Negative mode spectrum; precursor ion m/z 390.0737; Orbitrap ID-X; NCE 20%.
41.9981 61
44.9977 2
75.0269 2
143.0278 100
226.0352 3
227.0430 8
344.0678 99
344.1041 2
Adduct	[M+HCOO]-
Neutral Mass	345.0759
Candidate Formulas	C14H14F3N3O2S (-1.1 ppm), C10H20ClN3O6S (-1.8 ppm), C15H15F3NO3P (+3.9 ppm); 46 CHNOPSFCl formulas within 5 ppm
Formula	C14H14F3N3O2S
Precursor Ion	C15H15F3N3O4S-
Fragments	344.0678 C14H13F3N3O2S-, 41.9981 CNO-
Neutral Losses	CH2O2 (formic acid from the adduct) to 344.0678
Smiles	CCCSc1nnc(CNC(=O)c2cccc(C(F)(F)F)c2)o1
